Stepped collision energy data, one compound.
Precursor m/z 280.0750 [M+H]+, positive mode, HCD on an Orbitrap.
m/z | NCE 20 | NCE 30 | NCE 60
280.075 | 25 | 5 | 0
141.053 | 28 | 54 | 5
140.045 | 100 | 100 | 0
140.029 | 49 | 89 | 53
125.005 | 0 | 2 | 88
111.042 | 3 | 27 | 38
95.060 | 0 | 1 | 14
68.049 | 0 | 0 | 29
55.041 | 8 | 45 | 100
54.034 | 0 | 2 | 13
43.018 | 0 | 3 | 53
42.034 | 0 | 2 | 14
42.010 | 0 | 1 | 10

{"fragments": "141.053 C5H7N3O2+, 140.045 C5H6N3O2+, 140.029 C7H8OS+, 125.005 C6H5OS+, 111.042 C4H5N3O+, 95.060 C5H7N2+", "formula": "C12H13N3O3S", "class": "Imidazoles", "smiles": "CSc1ccc(OCc2ncc([N+](=O)[O-])n2C)cc1", "name": "Fexinidazole"}
